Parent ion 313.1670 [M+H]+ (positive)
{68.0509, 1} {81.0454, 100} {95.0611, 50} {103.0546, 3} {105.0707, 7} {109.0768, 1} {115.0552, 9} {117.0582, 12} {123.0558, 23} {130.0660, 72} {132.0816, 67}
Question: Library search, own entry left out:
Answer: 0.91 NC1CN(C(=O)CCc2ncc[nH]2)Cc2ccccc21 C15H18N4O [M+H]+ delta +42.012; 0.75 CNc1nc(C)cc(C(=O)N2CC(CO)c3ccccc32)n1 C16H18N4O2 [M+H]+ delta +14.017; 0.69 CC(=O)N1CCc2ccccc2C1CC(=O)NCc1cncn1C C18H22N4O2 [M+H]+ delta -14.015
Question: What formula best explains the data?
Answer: C17H20N4O2
Question: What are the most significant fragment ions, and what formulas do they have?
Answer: 132.0816 C9H10N+; 130.0660 C9H8N+; 123.0558 C6H7N2O+; 95.0611 C5H7N2+; 81.0454 C4H5N2+
Question: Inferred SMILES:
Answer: CNC(=O)C1Cc2ccccc2CN1C(=O)CCc1c[nH]cn1
Question: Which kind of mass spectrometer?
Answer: Bruker timsTOF Pro 2
Question: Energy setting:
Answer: 60 eV
Question: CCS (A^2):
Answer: 171.6
